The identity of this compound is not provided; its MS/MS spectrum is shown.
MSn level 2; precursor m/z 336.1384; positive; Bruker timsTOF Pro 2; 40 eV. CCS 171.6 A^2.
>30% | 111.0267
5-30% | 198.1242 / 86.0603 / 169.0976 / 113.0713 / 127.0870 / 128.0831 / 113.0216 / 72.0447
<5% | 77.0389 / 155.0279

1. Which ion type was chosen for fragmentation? [M+H]+
2. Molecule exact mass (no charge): 335.1304
3. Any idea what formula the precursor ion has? C16H22N3O3S+
4. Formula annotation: C16H21N3O3S
5. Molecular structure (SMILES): CC(C)c1nnc(C2CN(C(=O)C(C)c3ccsc3)CCO2)o1
